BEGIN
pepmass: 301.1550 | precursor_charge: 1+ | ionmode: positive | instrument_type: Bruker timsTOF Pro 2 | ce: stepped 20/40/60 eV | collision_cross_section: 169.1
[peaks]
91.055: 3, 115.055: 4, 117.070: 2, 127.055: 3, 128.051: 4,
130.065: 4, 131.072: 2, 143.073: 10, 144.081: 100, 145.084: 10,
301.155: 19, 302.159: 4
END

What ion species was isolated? [M+H]+. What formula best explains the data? C17H20N2O3. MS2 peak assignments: 144.081 C10H10N+, 143.073 C10H9N+, 128.051 C9H6N+. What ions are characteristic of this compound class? 130.065 = indolylmethyl (quinolinium). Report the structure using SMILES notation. C(=O)(O)C1CCCN(C(=O)Cn2cc(C)c3ccccc32)C1.
